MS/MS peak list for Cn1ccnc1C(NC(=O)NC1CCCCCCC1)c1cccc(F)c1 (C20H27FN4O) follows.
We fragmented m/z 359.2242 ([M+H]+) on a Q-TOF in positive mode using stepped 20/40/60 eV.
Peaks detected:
strong, >30% | 189.083
medium, 5-30% | 232.089, 206.109, 188.075, 148.056
weak, <5% | 359.225, 128.050, 121.045
Collision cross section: 192.7
